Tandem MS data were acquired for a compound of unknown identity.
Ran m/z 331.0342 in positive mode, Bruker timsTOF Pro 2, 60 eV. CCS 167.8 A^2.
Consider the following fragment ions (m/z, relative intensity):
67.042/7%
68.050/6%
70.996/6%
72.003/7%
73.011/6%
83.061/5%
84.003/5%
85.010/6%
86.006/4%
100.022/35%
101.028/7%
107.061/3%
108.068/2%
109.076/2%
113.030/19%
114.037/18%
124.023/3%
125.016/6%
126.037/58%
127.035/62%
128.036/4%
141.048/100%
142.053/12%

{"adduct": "[M+H]+", "precursor_ion": "C13H16ClN2O2S2+", "formula": "C13H15ClN2O2S2", "rdbe": "7", "smiles": "Cc1nc(C)c(CNS(=O)(=O)c2cc(Cl)ccc2C)s1"}
